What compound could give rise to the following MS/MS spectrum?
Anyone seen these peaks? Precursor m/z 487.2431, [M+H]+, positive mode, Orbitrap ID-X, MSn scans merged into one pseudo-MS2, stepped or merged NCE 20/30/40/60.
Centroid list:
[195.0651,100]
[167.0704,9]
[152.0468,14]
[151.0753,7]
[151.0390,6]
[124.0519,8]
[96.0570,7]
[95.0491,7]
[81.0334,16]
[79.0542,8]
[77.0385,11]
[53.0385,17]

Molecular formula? C26H34N2O7
SMILES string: O(C)c1cc(CNC(=O)C2(C)CCN(C(=O)c3cc(OC)c(OC)c(OC)c3)CC2)cc(OC)c1
Substance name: N-[(3,5-DIMETHOXYPHENYL)METHYL]-4-METHYL-1-(3,4,5-TRIMETHOXYBENZOYL)PIPERIDINE-4-CARBOXAMIDE
